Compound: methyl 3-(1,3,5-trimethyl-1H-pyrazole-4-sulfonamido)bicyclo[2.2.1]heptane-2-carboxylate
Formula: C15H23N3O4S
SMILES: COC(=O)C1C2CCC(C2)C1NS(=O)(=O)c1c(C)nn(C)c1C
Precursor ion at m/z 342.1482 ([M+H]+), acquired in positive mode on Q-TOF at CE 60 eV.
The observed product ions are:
large (> 30 %)	87.0442 [C4H7O2+] 109.0763 [C6H9N2+] 110.0840 [C6H10N2+] 111.0916 [C6H11N2+] 173.0387
medium (5–30 %)	91.0544 [C7H7+] 95.0606 [C5H7N2+] 125.0714
